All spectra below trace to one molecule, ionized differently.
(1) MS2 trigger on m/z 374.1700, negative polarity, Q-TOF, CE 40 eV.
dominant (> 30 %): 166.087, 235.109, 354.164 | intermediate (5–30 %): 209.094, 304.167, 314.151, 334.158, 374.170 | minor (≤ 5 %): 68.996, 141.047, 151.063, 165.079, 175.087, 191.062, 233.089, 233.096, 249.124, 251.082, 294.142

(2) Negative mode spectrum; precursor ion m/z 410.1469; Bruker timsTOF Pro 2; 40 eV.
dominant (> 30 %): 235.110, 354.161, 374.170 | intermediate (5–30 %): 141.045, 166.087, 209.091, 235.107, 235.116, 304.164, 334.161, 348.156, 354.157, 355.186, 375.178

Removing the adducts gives 375.1773 from 374.1700 as [M-H]-; 375.1775 from 410.1469 as [M+Cl]-.
Provide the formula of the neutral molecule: C17H24F3N3O3. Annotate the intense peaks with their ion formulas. from the [M-H]- precursor, 354.164 C17H22F2N3O3-, 334.158 C17H21FN3O3-, 304.167 C16H22N3O3-, 235.109 C12H15N2O3-, 166.087 C9H12NO2-. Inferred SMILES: CCc1[nH]c(C(=O)N2CCCN(CC(F)(F)F)CC2)c(C)c1C(=O)OC.
